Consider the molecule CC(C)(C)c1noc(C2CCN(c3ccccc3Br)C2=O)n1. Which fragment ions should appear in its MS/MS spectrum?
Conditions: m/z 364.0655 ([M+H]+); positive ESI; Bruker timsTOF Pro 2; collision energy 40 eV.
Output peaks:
Ion m/z  abundance  Annotation
69.0336  19  C4H5O+
117.0575  4  C8H7N+
130.0654  53  C9H8N+
158.0602  3  C10H8NO+
159.0684  100  C10H9NO+
181.9604  16  C7H5BrN+
187.0630  14
209.9556  7  C8H5BrNO+
209.9919  13  C9H9BrN+
237.9864  78  C10H9BrNO+
265.9813  9
